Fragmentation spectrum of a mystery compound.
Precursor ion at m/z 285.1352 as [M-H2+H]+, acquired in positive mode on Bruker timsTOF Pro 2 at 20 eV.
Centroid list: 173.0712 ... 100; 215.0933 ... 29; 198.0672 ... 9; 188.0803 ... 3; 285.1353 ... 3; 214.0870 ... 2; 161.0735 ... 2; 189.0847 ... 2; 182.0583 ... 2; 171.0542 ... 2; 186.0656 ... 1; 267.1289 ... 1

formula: C15H18N4O2
groups: lactam, aniline nitrogen, benzene ring
smiles: CC(C)c1nc(CNc2ccc3c(c2)C(=O)NCC3)no1
name: 7-({[5-(propan-2-yl)-1,2,4-oxadiazol-3-yl]methyl}amino)-1,2,3,4-tetrahydroisoquinolin-1-one
